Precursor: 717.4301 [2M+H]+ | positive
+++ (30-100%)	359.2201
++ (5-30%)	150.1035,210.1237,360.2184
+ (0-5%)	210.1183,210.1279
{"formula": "C18H26N6O2", "precursor_ion": "C36H53N12O4+", "smiles": "Cc1noc(CC2(O)CCCN(Cc3nnc(C4CC4)n3C3CC3)C2)n1", "instrument": "Bruker timsTOF Pro 2", "collision_energy": "40 eV", "ccs": "255.4"}
